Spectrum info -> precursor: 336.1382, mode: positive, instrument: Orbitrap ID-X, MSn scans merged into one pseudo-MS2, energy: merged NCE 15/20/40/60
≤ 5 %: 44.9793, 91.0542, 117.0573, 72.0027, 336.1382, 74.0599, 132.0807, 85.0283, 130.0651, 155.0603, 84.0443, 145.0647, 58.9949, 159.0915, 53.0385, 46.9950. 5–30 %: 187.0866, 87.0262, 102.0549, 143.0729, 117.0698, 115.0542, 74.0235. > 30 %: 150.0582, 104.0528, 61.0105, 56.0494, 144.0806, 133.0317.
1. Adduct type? [M+H]+
2. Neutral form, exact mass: 335.1304
3. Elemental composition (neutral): C16H21N3O3S
4. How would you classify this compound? Organic acids and derivatives > Carboxylic acids and derivatives
5. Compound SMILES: CSCCC(NC(=O)NCCc1c[nH]c2ccccc12)C(=O)O
